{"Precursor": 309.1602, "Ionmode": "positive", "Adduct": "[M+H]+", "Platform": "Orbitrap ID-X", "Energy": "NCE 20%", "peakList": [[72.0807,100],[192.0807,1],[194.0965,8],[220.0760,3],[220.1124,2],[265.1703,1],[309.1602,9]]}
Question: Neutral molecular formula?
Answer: C19H20N2O2
Question: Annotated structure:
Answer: CN(C)CCOC(=O)C1c2ccccc2C=Cc2ncccc21
